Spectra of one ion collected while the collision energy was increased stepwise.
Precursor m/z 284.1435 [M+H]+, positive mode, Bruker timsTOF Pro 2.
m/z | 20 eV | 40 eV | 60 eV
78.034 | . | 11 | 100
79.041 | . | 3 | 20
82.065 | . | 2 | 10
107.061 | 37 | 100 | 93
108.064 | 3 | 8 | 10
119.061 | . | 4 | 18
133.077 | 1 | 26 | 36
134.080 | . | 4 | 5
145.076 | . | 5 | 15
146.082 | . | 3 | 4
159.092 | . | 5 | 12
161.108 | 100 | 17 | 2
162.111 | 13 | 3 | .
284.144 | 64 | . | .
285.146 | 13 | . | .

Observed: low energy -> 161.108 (C10H13N2+) base peak; high energy -> 78.034 (C5H4N+) base peak.
1. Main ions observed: 161.108 C10H13N2+, 159.092 C10H11N2+, 145.076 C9H9N2+, 133.077 C8H9N2+, 119.061 C7H7N2+, 107.061 C6H7N2+, 78.034 C5H4N+
2. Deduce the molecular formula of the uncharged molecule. C13H21N3O2S
3. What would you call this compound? N-ethyl-N-[1-(pyridin-2-yl)piperidin-4-yl]methanesulfonamide
4. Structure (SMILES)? CCN(C1CCN(c2ccccn2)CC1)S(C)(=O)=O
